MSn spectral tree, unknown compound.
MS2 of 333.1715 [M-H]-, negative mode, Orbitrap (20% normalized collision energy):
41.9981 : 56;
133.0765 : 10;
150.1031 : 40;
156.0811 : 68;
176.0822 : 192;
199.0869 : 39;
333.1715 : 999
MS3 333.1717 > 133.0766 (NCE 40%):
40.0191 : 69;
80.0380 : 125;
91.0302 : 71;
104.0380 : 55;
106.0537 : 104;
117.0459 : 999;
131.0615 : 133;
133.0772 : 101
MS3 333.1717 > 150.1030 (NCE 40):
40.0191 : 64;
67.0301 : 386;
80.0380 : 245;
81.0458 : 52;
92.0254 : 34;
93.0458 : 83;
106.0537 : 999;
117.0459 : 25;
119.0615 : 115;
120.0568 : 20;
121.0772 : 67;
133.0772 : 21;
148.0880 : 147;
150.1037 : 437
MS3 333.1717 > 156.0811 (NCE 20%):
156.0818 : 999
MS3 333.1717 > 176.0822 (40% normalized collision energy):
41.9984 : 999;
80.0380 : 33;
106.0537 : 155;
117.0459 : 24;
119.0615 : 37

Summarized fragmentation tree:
C20H21N4O- -(C12H12N2O)-> C8H9N2-
C20H21N4O- -(C12H9NO)-> C8H12N3-
C20H21N4O- -(C9H11N3O)-> C11H10N-
C20H21N4O- -(C11H11N)-> C9H10N3O-
formula	C20H22N4O
smiles	O=C(c1ccc(Cc2ccccc2)[nH]1)N1CCCCC1c1ncc[nH]1
